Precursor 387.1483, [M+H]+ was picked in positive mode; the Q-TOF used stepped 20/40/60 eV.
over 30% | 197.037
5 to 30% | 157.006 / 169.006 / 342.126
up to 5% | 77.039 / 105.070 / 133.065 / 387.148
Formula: C21H23ClN2O3
Smiles: CC1CC(C(N)=O)c2ccccc2N1Cc1cc(Cl)c2c(c1)OCCCO2
